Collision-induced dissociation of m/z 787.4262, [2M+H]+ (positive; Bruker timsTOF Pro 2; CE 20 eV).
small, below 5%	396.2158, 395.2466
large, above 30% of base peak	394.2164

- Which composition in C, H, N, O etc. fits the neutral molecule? C20H31N3O3S
- Best-matching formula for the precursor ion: C40H63N6O6S2+
- RDBE: 7
